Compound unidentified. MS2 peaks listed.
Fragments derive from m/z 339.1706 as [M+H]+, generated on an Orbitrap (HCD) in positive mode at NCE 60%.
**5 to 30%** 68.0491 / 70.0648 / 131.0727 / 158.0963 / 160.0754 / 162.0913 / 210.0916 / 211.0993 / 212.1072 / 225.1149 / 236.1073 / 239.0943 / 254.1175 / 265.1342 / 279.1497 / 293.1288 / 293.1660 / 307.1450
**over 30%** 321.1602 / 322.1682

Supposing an [M+H]+ ion, M works out to 339.1706 - 1.0073 = 338.1633 Da.
23 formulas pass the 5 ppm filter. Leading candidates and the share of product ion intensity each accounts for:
C20H22N2O3 +0.8 ppm, 100%
C10H20F2N8O3 +2.0 ppm, 82%
C12H26N4O5S +2.8 ppm, 84%
C15H23ClN6O +3.4 ppm, 86%
C14H23N6O2P +3.9 ppm, 92%
Alternative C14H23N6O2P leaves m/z 307.1450 unexplained; C20H22N2O3 annotates it as C19H19N2O2+.
Preferred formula C20H22N2O3 -- +0.8 ppm, RDBE 11, strongest fragment support.
Subformula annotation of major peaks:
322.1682 C20H22N2O2+, loss of HO
321.1602 C20H21N2O2+, loss of water (H2O)
293.1288 C18H17N2O2+, loss of C2H6O
279.1497 C18H19N2O+, loss of C2H4O2
239.0943 C15H13NO2+, loss of C5H10NO
225.1149 C15H15NO+, loss of C5H8NO2
212.1072 C14H14NO+, loss of C6H9NO2
211.0993 C14H13NO+, loss of C6H10NO2
68.0491 C4H6N+, loss of C16H17NO3
Substructures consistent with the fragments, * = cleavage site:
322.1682 *[N+]12CC=CC34CCC5C(CC1)c1ccc(OC)cc1N(C(=O)C3)C542
321.1602 *[N+]12CC=CC34CCC5C(CC1)c1ccc(OC)cc1N(C(=O)C3)C542
Ontology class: Organoheterocyclic compounds > Quinolizines
The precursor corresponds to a C20H22N2O3 species with structure COc1ccc2c(c1)N1C(=O)CC34C=CC[N+]5([O-])CCC2C(CC3)C145.
